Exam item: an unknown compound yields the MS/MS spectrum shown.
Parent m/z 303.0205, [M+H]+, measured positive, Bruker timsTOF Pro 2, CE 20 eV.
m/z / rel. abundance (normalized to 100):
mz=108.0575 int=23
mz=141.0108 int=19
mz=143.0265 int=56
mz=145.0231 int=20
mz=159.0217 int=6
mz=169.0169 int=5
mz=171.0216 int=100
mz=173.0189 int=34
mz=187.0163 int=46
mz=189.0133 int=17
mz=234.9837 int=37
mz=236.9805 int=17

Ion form [M+H]+; neutral M computed as 303.0205 - 1.0073 = 302.0132.
77 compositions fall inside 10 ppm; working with C11H11ClN2O4S (+1.4 ppm; RDBE 7).
Which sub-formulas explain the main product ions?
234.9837 C8H8ClO4S+, loss of C3H4N2
143.0265 C7H8ClO+, loss of C4H4N2O3S
141.0108 C7H6ClO+, loss of C4H6N2O3S
Bond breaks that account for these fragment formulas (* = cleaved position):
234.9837 *S(=O)(=O)c1cc(OC)c(Cl)cc1OC
These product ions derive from COc1cc(S(=O)(=O)n2cccn2)c(OC)cc1Cl, molecular formula C11H11ClN2O4S.
